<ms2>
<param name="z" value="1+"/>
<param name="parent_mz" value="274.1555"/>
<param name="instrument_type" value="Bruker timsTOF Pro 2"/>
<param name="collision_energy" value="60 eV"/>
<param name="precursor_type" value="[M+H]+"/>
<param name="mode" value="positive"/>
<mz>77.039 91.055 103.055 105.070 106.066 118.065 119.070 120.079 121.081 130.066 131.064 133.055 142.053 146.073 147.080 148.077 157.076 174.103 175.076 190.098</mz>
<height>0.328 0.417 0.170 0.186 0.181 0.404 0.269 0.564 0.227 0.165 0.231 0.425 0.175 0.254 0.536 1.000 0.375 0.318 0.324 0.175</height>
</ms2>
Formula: C15H19N3O2. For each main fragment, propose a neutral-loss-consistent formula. 148.077 C9H10NO+; 147.080 C10H11O+; 118.065 C8H8N+; 91.055 C7H7+; 77.039 C6H5+. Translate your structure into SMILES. COc1c(C)ccc(NCc2noc(C3CC3)n2)c1C.
